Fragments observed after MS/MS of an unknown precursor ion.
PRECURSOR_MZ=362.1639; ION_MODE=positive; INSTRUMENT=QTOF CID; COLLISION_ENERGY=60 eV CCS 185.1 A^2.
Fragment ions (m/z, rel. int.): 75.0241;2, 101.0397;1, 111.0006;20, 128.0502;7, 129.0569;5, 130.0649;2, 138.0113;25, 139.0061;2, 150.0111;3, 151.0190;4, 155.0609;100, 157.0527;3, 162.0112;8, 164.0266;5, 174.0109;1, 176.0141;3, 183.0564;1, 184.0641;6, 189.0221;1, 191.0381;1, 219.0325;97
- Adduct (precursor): [M+H]+
- What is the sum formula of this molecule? C19H24ClN3O2
- Please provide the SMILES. c1(Cl)ccccc1-n1cc(C)c(C(=O)N2CCCC(COCC)C2)n1
